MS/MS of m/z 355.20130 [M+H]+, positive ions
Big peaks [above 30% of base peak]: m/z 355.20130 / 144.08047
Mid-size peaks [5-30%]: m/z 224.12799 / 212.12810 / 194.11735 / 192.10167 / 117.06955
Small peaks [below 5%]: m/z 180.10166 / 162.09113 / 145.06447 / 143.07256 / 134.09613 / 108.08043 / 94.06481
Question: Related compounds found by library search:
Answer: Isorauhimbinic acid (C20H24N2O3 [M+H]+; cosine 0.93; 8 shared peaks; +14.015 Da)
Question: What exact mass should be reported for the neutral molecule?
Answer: 354.1943
Question: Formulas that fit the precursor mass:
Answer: C11H24F2N8O3 (+0.2 ppm), C21H26N2O3 (-0.9 ppm), C14H26N8OS (-2.8 ppm), C18H27FN2O4 (-4.1 ppm); 20 CHNOPSFCl formulas within 5 ppm
Question: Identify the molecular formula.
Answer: C21H26N2O3
Question: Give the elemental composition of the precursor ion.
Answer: C21H27N2O3+
Question: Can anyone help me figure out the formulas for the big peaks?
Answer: 224.12799 C12H18NO3+, 212.12810 C11H18NO3+, 194.11735 C11H16NO2+, 144.08047 C10H10N+, 117.06955 C9H9+
Question: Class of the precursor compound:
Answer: Alkaloids and derivatives / Yohimbine alkaloids
Question: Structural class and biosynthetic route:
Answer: Alkaloids / Tryptophan alkaloids
Question: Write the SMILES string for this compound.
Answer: COC(=O)C1C(O)CCC2CN3CCc4c([nH]c5ccccc45)C3CC21
Question: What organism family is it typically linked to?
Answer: Apocynaceae
Question: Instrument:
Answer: Orbitrap ID-X
Question: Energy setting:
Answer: NCE 20/45/60 merged
